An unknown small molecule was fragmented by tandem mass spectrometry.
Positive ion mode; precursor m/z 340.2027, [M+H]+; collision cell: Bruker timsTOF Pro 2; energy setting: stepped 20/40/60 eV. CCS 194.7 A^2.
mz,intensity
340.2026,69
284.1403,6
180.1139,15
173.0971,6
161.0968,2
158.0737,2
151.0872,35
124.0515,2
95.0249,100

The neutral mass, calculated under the [M+H]+ assumption, is 340.2027 - 1.0073 = 339.1954 Da.
Entry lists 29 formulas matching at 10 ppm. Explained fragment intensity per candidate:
C13H25N9S +0.2 ppm, 100%
C20H25N3O2 +2.2 ppm, 100%
C18H30NO3P -2.7 ppm, 100%
C15H26ClN7 +4.7 ppm, 100%
C13H22FN9O +6.7 ppm, 100%
Tied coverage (C20H25N3O2 / C13H25N9S). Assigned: C20H25N3O2 | +2.2 ppm | RDBE 10
Main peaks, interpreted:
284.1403 C16H18N3O2+, loss of butene (C4H8)
180.1139 C9H14N3O+, loss of C11H12O
173.0971 C12H13O+, loss of C8H13N3O
151.0872 C8H11N2O+, loss of C12H15NO
95.0249 C4H3N2O+, loss of C16H23NO
Substructures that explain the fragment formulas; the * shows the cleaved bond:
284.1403 *n1cc(C(=O)N2CC=C(c3ccc(OC)cc3)CC2)cn1
173.0971 *CC=C(CC*)c1ccc(OC)cc1
151.0872 *C(=O)c1cnn(C(C)(C)C)c1
95.0249 *C(=O)c1cnn(*)c1
Our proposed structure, COc1ccc(C2=CCN(C(=O)c3cnn(C(C)(C)C)c3)CC2)cc1, matches the formula C20H25N3O2.
